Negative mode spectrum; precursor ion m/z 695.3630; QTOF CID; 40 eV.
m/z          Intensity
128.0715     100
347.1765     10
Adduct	[2M-H]-
Formula	C19H25FN2O3
Precursor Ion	C38H49F2N4O6-
Smiles	c1ccc(F)cc1C(NC(=O)N1CCC(C(=O)O)CC1)C1CCCC1
Name	1-{[cyclopentyl(3-fluorophenyl)methyl]carbamoyl}piperidine-4-carboxylic acid
